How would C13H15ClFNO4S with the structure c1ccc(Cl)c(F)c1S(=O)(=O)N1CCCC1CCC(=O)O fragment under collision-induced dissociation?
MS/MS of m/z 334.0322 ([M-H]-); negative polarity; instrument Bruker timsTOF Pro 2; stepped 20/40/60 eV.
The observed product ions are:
S (over 30%) at m/z 174.9629 [C6H4ClO2S-] 334.0313 [C13H14ClFNO4S-].
M (5 to 30%) at m/z 151.9914 200.9689 207.9608 207.9670 215.9884 [C8H7ClNO2S-] 221.0831 270.0275 [C11H9FNO4S-] 270.0327 270.0379 290.0410 [C12H14ClFNO2S-].
W (up to 5%) at m/z 232.9905 298.0562 [C13H13FNO4S-] 314.0310.
Collision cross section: 176.2
